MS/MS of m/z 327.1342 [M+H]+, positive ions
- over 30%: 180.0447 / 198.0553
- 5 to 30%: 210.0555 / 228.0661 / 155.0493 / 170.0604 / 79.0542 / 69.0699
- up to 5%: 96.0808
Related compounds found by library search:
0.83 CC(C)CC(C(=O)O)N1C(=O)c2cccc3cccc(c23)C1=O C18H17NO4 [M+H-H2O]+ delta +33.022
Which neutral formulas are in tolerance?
C10H20ClFN6O3 (-0.1 ppm), C18H18N2O4 (+0.8 ppm), C16H20F2N2OS (+1.5 ppm), C16H23O5P (-4.3 ppm), C19H19FN2S (+5.0 ppm); 26 CHNOPSFCl formulas within 5 ppm
Which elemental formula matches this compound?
C18H18N2O4
Which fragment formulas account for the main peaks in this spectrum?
210.0555 C13H8NO2+, 198.0553 C12H8NO2+, 180.0447 C12H6NO+
Which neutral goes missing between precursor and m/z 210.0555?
C5H11NO2
Elucidated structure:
O=C(CCCCCN1C(=O)c2cccc3cccc(c23)C1=O)NO
Exam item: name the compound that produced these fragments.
scriptaid
Instrument:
Orbitrap ID-X
Energy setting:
60% (normalized)
